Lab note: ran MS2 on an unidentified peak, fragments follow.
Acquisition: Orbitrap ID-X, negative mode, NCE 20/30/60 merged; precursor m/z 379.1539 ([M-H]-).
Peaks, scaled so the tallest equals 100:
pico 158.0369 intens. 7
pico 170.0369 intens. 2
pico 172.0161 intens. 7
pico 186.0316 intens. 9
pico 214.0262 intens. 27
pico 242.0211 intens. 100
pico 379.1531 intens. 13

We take [M-H]-, so the intact neutral weighs 379.1539 + 1.0073 = 380.1612 Da.
Note: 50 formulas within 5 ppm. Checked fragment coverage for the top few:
C18H25ClN4O3 -0.9 ppm, 100%
C10H25N10O2PS -2.2 ppm, 100%
C21H26F2O2S -2.6 ppm, 100%
C23H24O5 -3.1 ppm, 100%
Candidate C23H24O5 preferred (-3.1 ppm, RDBE 12); candidates such as C18H25ClN4O3 achieve the same coverage only with more heteroatom kinds.
What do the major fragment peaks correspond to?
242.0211 C13H6O5-, loss of C10H17
214.0262 C12H6O4-, loss of C11H17O
Portions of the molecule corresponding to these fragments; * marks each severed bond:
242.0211 *Oc1ccc2oc3cc(O)cc(O)c3c(=O)c2c1
The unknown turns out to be 7-[(2E)-3,7-dimethylocta-2,6-dienoxy]-1,3-dihydroxyxanthen-9-one; its formula is C23H24O5 and its SMILES is CC(C)=CCCC(C)=CCOc1ccc2oc3cc(O)cc(O)c3c(=O)c2c1.
NPClassifier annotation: Shikimates and Phenylpropanoids > Xanthones > Plant xanthones
